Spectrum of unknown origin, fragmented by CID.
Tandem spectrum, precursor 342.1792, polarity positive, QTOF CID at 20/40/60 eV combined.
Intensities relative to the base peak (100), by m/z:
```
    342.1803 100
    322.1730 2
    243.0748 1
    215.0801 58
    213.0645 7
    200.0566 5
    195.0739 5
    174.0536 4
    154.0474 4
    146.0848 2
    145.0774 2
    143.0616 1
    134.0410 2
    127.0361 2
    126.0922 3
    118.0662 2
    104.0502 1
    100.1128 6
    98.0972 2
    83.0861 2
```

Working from [M+H]+: M = 342.1792 - 1.0073 = 341.1719 Da.
10 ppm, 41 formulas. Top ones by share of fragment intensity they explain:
C12H28FN5OS2 0.0 ppm, 90%
C17H22F3N3O +1.3 ppm, 95%
C15H19N9O +2.0 ppm, 83%
C11H24FN5O6 +2.5 ppm, 83%
C14H23N5O5 +5.9 ppm, 86%
Best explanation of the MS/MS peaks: C17H22F3N3O (+1.3 ppm, RDBE 7).
Subformula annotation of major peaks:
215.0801 C10H10F3N2+, loss of C7H13NO
213.0645 C10H8F3N2+, loss of C7H15NO
200.0566 C9H7F3N2+, loss of C8H16NO
174.0536 C8H7F3N+, loss of C9H16N2O
100.1128 C6H14N+, loss of C11H9F3N2O
Substructures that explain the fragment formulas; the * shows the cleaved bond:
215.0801 *C1CCc2nc(C)nc(C(F)(F)F)c2C1
213.0645 *C1CCc2nc(C)nc(C(F)(F)F)c2C1
200.0566 *c1nc2c(c(C(F)(F)F)n1)CC(*)CC2
100.1128 *N1C(C)CCC1C
Pretty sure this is 6-(2,5-dimethylpyrrolidine-1-carbonyl)-2-methyl-4-(trifluoromethyl)-5,6,7,8-tetrahydroquinazoline, C17H22F3N3O, SMILES Cc1nc2c(c(C(F)(F)F)n1)CC(C(=O)N1C(C)CCC1C)CC2.
